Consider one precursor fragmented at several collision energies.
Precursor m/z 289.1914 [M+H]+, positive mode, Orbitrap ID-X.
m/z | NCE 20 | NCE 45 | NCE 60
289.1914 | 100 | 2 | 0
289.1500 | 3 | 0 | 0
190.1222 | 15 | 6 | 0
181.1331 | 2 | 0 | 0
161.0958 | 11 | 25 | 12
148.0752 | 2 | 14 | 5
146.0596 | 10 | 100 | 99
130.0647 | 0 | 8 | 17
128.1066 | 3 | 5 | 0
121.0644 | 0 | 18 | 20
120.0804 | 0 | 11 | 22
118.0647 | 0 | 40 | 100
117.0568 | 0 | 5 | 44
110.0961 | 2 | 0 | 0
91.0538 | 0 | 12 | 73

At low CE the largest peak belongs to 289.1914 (C17H25N2O2+); by high CE, 118.0647 (C8H8N+) is largest.
1. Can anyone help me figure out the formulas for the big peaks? 148.0752 C9H10NO+, 146.0596 C9H8NO+, 130.0647 C9H8N+, 121.0644 C8H9O+, 120.0804 C8H10N+, 118.0647 C8H8N+, 117.0568 C8H7N+, 91.0538 C7H7+
2. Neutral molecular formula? C17H24N2O2
3. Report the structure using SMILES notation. CCCC1(CO)CCN(C(=O)c2cccnc2C2CC2)C1
4. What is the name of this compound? [1-(2-cyclopropylpyridine-3-carbonyl)-3-propylpyrrolidin-3-yl]methanol
